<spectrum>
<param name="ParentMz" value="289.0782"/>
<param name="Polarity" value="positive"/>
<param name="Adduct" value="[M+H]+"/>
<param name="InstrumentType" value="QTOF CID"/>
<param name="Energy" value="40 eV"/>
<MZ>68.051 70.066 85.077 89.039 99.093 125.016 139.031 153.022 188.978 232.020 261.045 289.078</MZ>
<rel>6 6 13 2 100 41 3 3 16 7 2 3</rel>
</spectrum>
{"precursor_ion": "C12H18ClN2O2S+", "formula": "C12H17ClN2O2S", "rdbe": "5", "smiles": "Cc1cccc(S(=O)(=O)N2CCCNCC2)c1Cl", "name": "1-(2-chloro-3-methylbenzenesulfonyl)-1,4-diazepane"}
